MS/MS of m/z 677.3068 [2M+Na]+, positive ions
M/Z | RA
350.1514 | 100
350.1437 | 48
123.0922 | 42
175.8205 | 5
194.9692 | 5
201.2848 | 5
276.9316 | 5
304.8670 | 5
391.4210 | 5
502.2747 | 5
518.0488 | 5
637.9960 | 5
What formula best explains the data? C18H21N3O3
Predicted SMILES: CN(C(=O)c1cc(=O)[nH]c(C2CC2)n1)C(CCO)c1ccccc1
Instrument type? Bruker timsTOF Pro 2
Collision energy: 60 eV
CCS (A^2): 262.1
